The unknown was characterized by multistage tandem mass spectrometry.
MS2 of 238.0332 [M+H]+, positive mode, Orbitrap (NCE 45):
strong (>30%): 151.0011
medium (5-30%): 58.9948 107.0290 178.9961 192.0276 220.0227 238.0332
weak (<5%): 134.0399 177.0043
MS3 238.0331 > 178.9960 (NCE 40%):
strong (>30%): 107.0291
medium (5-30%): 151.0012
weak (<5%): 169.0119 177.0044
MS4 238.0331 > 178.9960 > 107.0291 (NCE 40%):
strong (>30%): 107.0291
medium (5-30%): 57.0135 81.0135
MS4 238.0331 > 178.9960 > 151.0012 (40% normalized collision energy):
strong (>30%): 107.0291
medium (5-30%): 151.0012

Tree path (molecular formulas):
C11H9FNO2S+ -(C2H5NO)-> C9H4FOS+ -(CO)-> C8H4FS+
formula	C11H8FNO2S
smiles	Cc1nc(C(=O)O)c(-c2ccc(F)cc2)s1
